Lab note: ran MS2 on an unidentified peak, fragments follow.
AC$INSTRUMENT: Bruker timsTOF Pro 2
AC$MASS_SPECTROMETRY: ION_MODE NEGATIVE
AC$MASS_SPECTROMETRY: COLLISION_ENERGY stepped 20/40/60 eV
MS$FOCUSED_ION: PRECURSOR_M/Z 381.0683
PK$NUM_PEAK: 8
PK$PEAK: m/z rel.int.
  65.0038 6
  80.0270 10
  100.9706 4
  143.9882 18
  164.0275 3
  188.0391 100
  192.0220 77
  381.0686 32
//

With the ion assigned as [M-H]-, the free molecule has mass 381.0683 + 1.0073 = 382.0756.
Entry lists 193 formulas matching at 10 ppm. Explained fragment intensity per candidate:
C10H18F4N4O3S2 -0.2 ppm, 100%
C15H13ClF2N6O2 -0.2 ppm, 100%
C17H19ClN2O4S +0.4 ppm, 100%
C12H16F2N4O6S -0.7 ppm, 100%
C10H14Cl2F2N10 +2.0 ppm, 100%
On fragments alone C17H19ClN2O4S and C10H14Cl2F2N10 are a draw. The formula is C17H19ClN2O4S (+0.4 ppm, RDBE 9).
Peak-by-peak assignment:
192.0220 C10H7ClNO-, loss of C7H11NO3S
188.0391 C7H10NO3S-, loss of C10H8ClNO
65.0038 C4HO-, loss of C13H17ClN2O3S
Substructure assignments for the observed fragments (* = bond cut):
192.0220 *C(=O)NC1CC1c1cccc(Cl)c1
188.0391 *c1cc(S(=O)(=O)N(C)C)c(C)o1
Identified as N-[(1R,2S)-2-(3-chlorophenyl)cyclopropyl]-4-(dimethylsulfamoyl)-5-methylfuran-2-carboxamide (C17H19ClN2O4S); SMILES: Cc1oc(C(=O)NC2CC2c2cccc(Cl)c2)cc1S(=O)(=O)N(C)C
